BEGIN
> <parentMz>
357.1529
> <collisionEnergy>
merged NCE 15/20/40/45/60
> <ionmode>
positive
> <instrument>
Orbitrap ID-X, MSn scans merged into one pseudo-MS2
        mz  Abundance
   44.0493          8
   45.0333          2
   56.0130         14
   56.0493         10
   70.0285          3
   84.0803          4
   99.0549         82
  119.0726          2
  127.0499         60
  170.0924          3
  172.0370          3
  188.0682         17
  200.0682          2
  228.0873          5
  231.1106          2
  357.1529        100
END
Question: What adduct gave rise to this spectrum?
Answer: [M+H]+
Question: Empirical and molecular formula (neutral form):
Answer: C16H19F3N4O2
Question: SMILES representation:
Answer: C1CN(CCN2C(=O)CNC2=O)CCN1c1cccc(C(F)(F)F)c1
